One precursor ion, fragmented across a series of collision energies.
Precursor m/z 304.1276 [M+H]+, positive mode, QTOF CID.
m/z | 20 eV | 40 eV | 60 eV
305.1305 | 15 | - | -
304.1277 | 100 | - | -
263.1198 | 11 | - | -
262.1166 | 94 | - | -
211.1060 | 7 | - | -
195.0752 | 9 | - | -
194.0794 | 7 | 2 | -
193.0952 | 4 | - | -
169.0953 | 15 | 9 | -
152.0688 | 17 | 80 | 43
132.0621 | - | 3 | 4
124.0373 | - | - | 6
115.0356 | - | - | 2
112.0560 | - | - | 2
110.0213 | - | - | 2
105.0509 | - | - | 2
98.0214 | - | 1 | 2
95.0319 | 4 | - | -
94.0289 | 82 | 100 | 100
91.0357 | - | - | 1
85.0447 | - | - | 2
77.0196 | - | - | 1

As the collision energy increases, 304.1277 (C13H17F3N3O2+) gives way to 94.0289 (C5H4NO+) as the dominant ion.
1. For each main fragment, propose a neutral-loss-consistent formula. 262.1166 C11H15F3N3O+, 169.0953 C6H12F3N2+, 152.0688 C6H9F3N+, 94.0289 C5H4NO+
2. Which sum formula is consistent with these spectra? C13H16F3N3O2
3. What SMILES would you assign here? CC(=O)N1CC(NC(=O)c2ccc[nH]2)CCC1C(F)(F)F
